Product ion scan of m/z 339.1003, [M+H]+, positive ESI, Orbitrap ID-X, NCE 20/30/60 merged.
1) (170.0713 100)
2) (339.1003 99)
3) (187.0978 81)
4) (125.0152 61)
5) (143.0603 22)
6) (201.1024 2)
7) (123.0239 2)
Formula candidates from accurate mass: C18H15ClN4O (-1.2 ppm), C9H17F3N2O8 (-2.0 ppm), C15H21ClF2O2S (+3.4 ppm); 47 CHNOPSFCl formulas within 5 ppm
Elemental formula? C18H15ClN4O
Molecular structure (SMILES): O=C(Cc1ccc(Cl)cc1)NCc1nccnc1-c1cccnc1
